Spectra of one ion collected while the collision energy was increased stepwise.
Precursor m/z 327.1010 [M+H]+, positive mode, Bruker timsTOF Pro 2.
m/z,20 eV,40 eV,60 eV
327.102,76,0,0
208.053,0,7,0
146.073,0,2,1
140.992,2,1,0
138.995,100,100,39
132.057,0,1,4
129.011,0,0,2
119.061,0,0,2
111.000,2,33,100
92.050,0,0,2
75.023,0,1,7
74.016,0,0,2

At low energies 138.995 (C7H4ClO+) dominates the spectrum; 111.000 (C6H4Cl+) does so at high energies.
MS2 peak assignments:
138.995 C7H4ClO+; 111.000 C6H4Cl+
MolecularFormula:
C17H15ClN4O
Canonical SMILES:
N#Cc1ccc(N2CCN(C(=O)c3cccc(Cl)c3)CC2)cn1
